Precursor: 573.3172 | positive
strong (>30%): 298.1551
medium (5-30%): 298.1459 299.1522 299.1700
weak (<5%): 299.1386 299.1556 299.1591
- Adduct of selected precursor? [2M+Na]+
- Top-ranked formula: C15H21N3O2
- Which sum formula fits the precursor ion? C30H42N6NaO4+
- Instrument: Bruker timsTOF Pro 2
- Which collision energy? 20 eV
- CCS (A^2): 254.0
